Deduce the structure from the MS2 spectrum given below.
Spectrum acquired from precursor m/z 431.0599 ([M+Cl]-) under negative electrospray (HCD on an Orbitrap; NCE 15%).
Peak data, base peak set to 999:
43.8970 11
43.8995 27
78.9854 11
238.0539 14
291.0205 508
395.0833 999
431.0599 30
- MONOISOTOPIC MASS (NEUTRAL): 396.0911
- Precursor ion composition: C18H21Cl2N2O4S-
- Assign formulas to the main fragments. 395.0833 C18H20ClN2O4S-, 291.0205 C10H12ClN2O4S-
- Which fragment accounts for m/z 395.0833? C18H20ClN2O4S-
- Determine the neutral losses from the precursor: ClH (hydrogen chloride) to 395.0833
- Write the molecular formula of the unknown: C18H21ClN2O4S
- In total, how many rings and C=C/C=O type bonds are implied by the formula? 9
- Which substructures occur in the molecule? amide, methoxy, sulfonamide, benzene ring, aryl chloride
- Molecular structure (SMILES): COc1ccc(NC(=O)CN(CCc2ccccc2)S(C)(=O)=O)cc1Cl
